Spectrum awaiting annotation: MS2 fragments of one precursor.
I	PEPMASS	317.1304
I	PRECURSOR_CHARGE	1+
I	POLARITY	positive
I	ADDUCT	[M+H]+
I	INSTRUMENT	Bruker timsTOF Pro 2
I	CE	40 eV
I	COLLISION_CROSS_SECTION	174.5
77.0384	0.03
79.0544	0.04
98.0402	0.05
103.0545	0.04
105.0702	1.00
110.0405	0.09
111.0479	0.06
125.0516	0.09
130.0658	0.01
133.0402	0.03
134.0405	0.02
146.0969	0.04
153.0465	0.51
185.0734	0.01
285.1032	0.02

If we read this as [M+H]+, the neutral should be 317.1304 - 1.0073 = 316.1231 Da.
Taking C17H17FN2O3 from the 53 candidates at 10 ppm (+2.5 ppm error, RDBE 10).
Reading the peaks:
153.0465 C7H6FN2O+, loss of C10H12O2
125.0516 C6H6FN2+, loss of C11H12O3
111.0479 C6H6FN+, loss of C11H12NO3
110.0405 C6H5FN+, loss of C11H13NO3
105.0702 C8H9+, loss of C9H9FN2O3
103.0545 C8H7+, loss of C9H11FN2O3
79.0544 C6H7+, loss of C11H11FN2O3
77.0384 C6H5+, loss of C11H13FN2O3; phenyl
Fragment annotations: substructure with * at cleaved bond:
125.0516 *Nc1ccc(F)c(N*)c1
105.0702 *Cc1ccccc1C
103.0545 *Cc1ccccc1C
79.0544 *c1ccccc1*
The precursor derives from methyl N-{2-fluoro-5-[2-(2-methylphenyl)acetamido]phenyl}carbamate (C17H17FN2O3), SMILES COC(=O)Nc1cc(NC(=O)Cc2ccccc2C)ccc1F.
